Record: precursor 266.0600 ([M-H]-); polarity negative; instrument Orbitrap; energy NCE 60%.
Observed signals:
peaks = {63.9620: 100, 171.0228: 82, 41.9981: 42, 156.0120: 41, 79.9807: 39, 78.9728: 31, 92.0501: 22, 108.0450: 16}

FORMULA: C11H13N3O3S
FRAGMENTS: 171.0228 C6H7N2O2S-, 156.0120 C6H6NO2S-, 92.0501 C6H6N-, 79.9807 H2NO2S-, 78.9728 HNO2S-, 63.9620 O2S-
RDBE: 7
SMILES: Cc1noc(NS(=O)(=O)c2ccc(N)cc2)c1C
NAME: sulfisoxazole
